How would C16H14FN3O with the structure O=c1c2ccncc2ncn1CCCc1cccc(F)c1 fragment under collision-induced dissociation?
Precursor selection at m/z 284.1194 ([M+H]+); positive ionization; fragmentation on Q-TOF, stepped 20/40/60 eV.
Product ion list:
78.0340 [0.13] 83.0293 [0.03] 93.0453 [0.13] 103.0297 [0.03] 105.0455 [0.08] 109.0456 [0.18](C7H6F+) 119.0484 [0.04] 120.0560 [0.06](C6H6N3+) 121.0399 [0.03] 130.0405 [0.03](C7H4N3+) 148.0513 [0.91](C7H6N3O+) 284.1199 [1.00](C16H15FN3O+)
CCS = 157.7
